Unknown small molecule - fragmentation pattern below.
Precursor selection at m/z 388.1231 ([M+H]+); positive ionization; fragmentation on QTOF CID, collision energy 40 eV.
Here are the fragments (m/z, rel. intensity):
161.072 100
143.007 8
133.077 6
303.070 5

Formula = C20H19ClFN3O2
Groups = amide, benzene ring, imidazole, aryl fluoride, aryl chloride
Smiles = Cn1c(=O)n(CC(=O)N(Cc2c(F)cccc2Cl)C2CC2)c2ccccc21
